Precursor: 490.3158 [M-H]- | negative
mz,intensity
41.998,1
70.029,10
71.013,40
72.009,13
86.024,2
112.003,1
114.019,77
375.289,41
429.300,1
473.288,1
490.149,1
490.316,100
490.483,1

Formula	C28H45NO6
Fragments	375.289 C24H39O3-, 114.019 C4H4NO3-, 72.009 C2H2NO2-, 71.013 C3H3O2-, 70.029 C3H4NO-
Name	alpha-2,3-sialyltransferase-IN-1
Smiles	CC(CCC(=O)O)C1CCC2C3CCC4CC(OC(=O)C(N)CC(=O)O)CCC4(C)C3CCC12C
Instrument	Orbitrap ID-X
Collision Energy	stepped or merged NCE 20/45/60
